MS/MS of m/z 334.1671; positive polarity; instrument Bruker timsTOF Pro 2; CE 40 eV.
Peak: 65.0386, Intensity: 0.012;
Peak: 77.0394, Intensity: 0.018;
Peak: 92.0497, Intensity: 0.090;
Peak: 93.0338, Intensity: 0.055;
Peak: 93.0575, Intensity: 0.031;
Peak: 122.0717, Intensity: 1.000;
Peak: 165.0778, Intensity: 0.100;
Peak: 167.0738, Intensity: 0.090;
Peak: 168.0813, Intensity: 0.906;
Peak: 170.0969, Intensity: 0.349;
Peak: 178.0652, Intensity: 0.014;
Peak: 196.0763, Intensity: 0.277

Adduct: [M+H]+
Formula: C19H19N5O
Fragments: 196.0763 C13H10NO+; 170.0969 C12H12N+; 168.0813 C12H10N+; 167.0738 C12H9N+; 165.0778 C7H9N4O+; 122.0717 C6H8N3+; 93.0575 C6H7N+; 92.0497 C6H6N+
Groups: urea; benzene ring
Smiles: c1ccccc1N(C(=O)NC1CCCn2ncnc21)c1ccccc1
